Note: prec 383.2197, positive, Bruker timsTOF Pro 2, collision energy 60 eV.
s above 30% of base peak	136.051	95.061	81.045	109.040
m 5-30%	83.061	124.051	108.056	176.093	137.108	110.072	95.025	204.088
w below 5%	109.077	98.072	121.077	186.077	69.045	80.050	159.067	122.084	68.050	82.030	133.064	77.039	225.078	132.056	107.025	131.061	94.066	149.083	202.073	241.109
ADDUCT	[M+H]+
FORMULA	C20H26N6O2
GROUPS	amide; methoxy; benzene ring; pyrazole
SMILES	COc1ccccc1NC(=O)c1c(C)n[nH]c1NCc1ccnn1CC(C)C
